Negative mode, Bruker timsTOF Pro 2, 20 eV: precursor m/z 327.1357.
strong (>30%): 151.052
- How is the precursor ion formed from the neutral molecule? [M-H]-
- Precursor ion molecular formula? C18H19N2O4-
- Peak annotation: 151.052 C7H7N2O2-
- Suggest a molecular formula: C18H20N2O4
- Degree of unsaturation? 10
- Detected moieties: carboxylic acid, amide, benzene ring, pyridine
- Give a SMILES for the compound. CCC(CNC(=O)c1ccn(C)c(=O)c1)(C(=O)O)c1ccccc1
